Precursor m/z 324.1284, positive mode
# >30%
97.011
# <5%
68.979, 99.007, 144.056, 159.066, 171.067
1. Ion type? [M+H]+
2. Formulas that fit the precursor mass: C13H20ClF2N3O2 (-0.3 ppm), C17H17N5S (+2.0 ppm), C13H25NO4S2 (-4.3 ppm), C11H19F2N5O2S (-5.0 ppm), C14H23F2NOS2 (+6.8 ppm); 43 CHNOPSFCl formulas within 10 ppm
3. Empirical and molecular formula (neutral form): C17H17N5S
4. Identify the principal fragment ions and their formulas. 97.011 C5H5S+
5. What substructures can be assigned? tertiary amine, nitrile, pyridine, piperazine, thiophene, imidazole
6. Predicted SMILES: c1cccc2nc(N3CCN(Cc4cccs4)CC3)c(C#N)n12
7. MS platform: Bruker timsTOF Pro 2
8. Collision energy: 60 eV
9. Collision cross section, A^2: 178.5
